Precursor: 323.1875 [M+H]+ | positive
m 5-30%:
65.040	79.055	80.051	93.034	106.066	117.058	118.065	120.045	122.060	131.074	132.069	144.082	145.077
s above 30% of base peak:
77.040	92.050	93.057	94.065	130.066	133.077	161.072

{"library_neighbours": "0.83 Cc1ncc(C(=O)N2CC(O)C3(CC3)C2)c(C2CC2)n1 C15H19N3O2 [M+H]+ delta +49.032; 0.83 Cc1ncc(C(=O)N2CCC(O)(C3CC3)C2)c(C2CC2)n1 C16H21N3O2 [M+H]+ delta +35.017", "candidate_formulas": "C16H31FOS2 (+0.6 ppm), C17H27N2O2P (-2.5 ppm), C19H22N4O (+2.7 ppm), C11H23F5N4O (+3.2 ppm), C13H27ClN4O3 (+9.5 ppm); 24 CHNOPSFCl formulas within 10 ppm", "formula": "C19H22N4O", "fragments": "161.072 C9H9N2O+, 133.077 C8H9N2+, 130.066 C9H8N+, 118.065 C8H8N+, 94.065 C6H8N+, 93.057 C6H7N+, 92.050 C6H6N+, 77.040 C6H5+", "smiles": "Cc1ncc(C(=O)N2CCC(Cc3ccncc3)C2)c(C2CC2)n1", "name": "4-cyclopropyl-2-methyl-5-{3-[(pyridin-4-yl)methyl]pyrrolidine-1-carbonyl}pyrimidine", "instrument": "Bruker timsTOF Pro 2", "collision_energy": "60 eV", "ccs": "179.4"}
